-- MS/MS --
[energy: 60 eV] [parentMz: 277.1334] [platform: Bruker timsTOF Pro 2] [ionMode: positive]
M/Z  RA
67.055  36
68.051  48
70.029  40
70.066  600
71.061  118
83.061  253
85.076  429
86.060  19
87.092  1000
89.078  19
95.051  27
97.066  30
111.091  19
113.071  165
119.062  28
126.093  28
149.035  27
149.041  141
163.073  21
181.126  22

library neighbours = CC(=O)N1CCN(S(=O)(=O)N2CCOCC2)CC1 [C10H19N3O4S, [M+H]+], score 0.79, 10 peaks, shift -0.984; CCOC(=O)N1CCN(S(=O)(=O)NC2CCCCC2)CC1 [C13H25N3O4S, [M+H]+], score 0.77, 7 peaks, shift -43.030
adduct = [M+H]+
neutral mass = 276.1256
candidate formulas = C10H18ClFN6 (-1.5 ppm), C10H20N4O3S (+1.9 ppm), C6H19F2N6O2P (-5.0 ppm), C8H17FN8S (-7.1 ppm), C11H21N2O4P (+8.1 ppm); 20 CHNOPSFCl formulas within 10 ppm
formula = C10H20N4O3S
fragments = 87.092 C4H11N2+; 85.076 C4H9N2+; 70.066 C4H8N+
groups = amide, primary amine, sulfonamide, piperazine
smiles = NC1(CC(=O)N2CCN(S(N)(=O)=O)CC2)CCC1
